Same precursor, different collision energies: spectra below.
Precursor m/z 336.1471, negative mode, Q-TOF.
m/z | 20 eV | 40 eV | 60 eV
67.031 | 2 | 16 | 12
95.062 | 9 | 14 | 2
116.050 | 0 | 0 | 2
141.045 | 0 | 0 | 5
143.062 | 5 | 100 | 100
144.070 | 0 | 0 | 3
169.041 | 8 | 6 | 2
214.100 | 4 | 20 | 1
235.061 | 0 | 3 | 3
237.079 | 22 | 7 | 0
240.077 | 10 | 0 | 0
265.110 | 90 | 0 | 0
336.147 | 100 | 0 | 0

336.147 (C18H18N5O2-) is most intense at low collision energy but is overtaken by 143.062 (C9H7N2-) at high collision energy.
Question: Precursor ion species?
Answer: [M-H]-
Question: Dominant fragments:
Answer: 265.110 C15H13N4O-, 237.079 C13H9N4O-, 214.100 C12H12N3O-, 143.062 C9H7N2-, 95.062 C5H7N2-, 67.031 C3H3N2-
Question: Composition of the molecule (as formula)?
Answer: C18H19N5O2
Question: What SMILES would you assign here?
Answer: CCNC(=O)c1cc(NC(=O)c2cnn(CC)c2)nc2ccccc12
